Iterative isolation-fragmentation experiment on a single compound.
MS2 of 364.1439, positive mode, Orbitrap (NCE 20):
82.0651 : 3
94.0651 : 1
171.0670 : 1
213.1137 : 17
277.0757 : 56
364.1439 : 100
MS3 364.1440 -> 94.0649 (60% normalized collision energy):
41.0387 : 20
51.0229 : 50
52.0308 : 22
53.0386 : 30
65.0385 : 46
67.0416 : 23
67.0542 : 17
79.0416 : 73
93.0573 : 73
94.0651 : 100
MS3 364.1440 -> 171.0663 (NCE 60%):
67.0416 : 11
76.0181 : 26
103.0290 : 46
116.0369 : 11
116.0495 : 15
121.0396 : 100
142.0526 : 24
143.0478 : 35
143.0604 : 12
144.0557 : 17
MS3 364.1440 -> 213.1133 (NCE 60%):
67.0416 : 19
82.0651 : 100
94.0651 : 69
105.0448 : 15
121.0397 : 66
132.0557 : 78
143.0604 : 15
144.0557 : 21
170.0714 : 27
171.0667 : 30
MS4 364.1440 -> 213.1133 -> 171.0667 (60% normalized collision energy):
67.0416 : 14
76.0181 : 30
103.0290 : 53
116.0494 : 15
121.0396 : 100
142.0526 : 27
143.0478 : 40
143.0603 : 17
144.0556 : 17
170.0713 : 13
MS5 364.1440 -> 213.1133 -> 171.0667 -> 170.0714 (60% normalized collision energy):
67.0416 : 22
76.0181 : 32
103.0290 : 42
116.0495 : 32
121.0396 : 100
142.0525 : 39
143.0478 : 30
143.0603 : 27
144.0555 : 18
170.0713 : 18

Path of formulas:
C16H22N5O3S+ -(C10H14N4O3S)-> C6H8N+
C16H22N5O3S+ -(C4H9NO3S)-> C12H13N4+ -(C3H6)-> C9H7N4+
Precursor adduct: [M+H]+. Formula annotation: C16H21N5O3S. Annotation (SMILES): N#Cc1ccc(N2CC3CCN(S(=O)(=O)N4CCOCC4)C3C2)nc1.
